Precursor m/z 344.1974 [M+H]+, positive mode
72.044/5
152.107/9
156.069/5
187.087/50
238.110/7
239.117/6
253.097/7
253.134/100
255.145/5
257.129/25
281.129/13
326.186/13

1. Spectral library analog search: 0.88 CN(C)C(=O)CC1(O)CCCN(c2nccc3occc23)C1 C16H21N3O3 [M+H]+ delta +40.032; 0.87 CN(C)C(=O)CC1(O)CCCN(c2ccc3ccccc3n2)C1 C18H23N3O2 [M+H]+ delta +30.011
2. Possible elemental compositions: C19H25N3O3 (+1.5 ppm), C17H27F2N3S (+2.2 ppm), C16H29ClF3NO (+3.3 ppm), C11H30ClN7OS (-5.8 ppm), C19H25F4N (-6.4 ppm); 39 CHNOPSFCl formulas within 10 ppm
3. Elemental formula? C19H25N3O3
4. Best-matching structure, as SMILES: CN(C)C(=O)CC1(O)CCCN(c2nccc3c(OC)cccc23)C1
5. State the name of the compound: 2-[3-hydroxy-1-(5-methoxyisoquinolin-1-yl)piperidin-3-yl]-N,N-dimethylacetamide
6. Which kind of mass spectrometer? Bruker timsTOF Pro 2
7. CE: 40 eV
8. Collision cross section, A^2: 181.0
